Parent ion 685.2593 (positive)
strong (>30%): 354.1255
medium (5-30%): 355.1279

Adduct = [2M+Na]+
Formula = C17H21N3O2S
Instrument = Bruker timsTOF Pro 2
Collision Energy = 20/40/60 eV combined
Ccs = 254.4
